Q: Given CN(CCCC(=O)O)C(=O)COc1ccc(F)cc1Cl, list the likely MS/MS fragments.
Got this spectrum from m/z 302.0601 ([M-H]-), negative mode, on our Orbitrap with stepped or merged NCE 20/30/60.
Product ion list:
# large, 30-100%
144.9856 [C6H3ClFO-]
# medium, 5-30%
302.0603 [C13H14ClFNO4-],116.0713 [C5H10NO2-],109.0090 [C6H2FO-]
